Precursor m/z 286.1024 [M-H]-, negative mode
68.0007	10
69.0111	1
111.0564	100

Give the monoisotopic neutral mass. 287.1092. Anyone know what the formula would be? C15H17N3OS. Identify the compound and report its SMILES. CC(C)C(=O)Nc1nnc(C2(c3ccccc3)CC2)s1. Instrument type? Bruker timsTOF Pro 2. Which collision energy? 60 eV. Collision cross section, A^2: 175.2.
